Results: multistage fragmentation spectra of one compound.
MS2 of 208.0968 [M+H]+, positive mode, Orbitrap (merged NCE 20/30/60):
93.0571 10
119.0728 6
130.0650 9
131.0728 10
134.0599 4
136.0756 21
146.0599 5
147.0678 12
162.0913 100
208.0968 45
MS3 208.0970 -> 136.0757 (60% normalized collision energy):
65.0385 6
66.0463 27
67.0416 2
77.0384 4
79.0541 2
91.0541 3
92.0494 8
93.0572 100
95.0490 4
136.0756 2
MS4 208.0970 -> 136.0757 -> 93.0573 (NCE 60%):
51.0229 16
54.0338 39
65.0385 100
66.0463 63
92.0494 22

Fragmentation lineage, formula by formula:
C11H14NO3+ -(C3H4O2)-> C8H10NO+ -(C2H3O)-> C6H7N+
Question: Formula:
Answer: C11H13NO3
Question: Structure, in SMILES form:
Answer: COc1ccc2c(c1)NC(C(=O)O)CC2
Question: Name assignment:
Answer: 7-Methoxy-1,2,3,4-tetrahydroquinoline-2-carboxylic acid
